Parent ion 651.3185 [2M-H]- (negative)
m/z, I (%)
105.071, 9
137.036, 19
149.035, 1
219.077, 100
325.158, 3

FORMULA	C19H22N2O3
SMILES	c1ccc(C)cc1CC1(O)CCN(C(=O)c2cc[nH]c(=O)c2)CC1
INSTRUMENT	Bruker timsTOF Pro 2
COLLISION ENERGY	60 eV
CCS	254.3
